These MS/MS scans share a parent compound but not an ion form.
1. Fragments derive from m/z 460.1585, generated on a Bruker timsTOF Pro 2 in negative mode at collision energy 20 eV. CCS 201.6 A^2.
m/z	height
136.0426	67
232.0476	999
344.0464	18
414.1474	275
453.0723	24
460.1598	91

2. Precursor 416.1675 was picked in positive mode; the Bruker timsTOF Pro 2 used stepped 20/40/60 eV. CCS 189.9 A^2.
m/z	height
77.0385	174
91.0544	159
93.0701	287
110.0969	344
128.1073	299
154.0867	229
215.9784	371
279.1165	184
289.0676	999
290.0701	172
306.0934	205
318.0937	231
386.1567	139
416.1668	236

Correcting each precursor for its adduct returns 415.1603 from 460.1585 as [M+HCOO]-, 415.1602 from 416.1675 as [M+H]+.
formula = C18H29N3O4S2
fragments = from the [M+H]+ precursor, 289.0676 C11H17N2O3S2+, 215.9784 C7H6NO3S2+, 128.1073 C7H14NO+, 110.0969 C7H12N+, 93.0701 C7H9+
smiles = CCN(CC)S(=O)(=O)c1ccc(CCNC(=O)N2CCC3(CCO3)CC2)s1
name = N-{2-[5-(diethylsulfamoyl)thiophen-2-yl]ethyl}-1-oxa-7-azaspiro[3.5]nonane-7-carboxamide
